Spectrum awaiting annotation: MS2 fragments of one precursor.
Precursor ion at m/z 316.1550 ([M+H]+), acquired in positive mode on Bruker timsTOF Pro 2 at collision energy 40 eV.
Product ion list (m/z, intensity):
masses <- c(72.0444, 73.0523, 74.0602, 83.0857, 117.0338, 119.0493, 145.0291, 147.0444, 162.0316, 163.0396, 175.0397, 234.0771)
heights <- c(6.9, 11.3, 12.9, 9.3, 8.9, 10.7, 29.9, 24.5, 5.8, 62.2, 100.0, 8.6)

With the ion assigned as [M+H]+, the free molecule has mass 316.1550 - 1.0073 = 315.1477.
Note: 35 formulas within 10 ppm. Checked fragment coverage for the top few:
C11H21N7O2S -0.1 ppm, 90%
C9H23FN5O4P +1.8 ppm, 83%
C18H21NO4 +2.1 ppm, 100%
Fragment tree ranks C18H21NO4 first (+2.1 ppm, RDBE 9).
Explained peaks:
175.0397 C10H7O3+, loss of C8H15NO
163.0396 C9H7O3+, loss of C9H15NO
147.0444 C9H7O2+, loss of C9H15NO2
145.0291 C9H5O2+, loss of C9H17NO2
74.0602 C3H8NO+, loss of C15H14O3
So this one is N-cyclohexyl-N-methyl-2-[(2-oxo-2H-chromen-7-yl)oxy]acetamide, C18H21NO4, with SMILES CN(C(=O)COc1ccc2ccc(=O)oc2c1)C1CCCCC1.
